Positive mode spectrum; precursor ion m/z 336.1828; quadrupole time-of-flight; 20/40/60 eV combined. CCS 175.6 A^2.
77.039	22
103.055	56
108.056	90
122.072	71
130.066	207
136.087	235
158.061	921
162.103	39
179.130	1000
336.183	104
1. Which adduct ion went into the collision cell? [M+H]+
2. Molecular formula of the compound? C19H21N5O
3. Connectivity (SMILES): Cc1[nH]c2ccccc2c1C(=O)N1CCCN(c2cccnn2)CC1
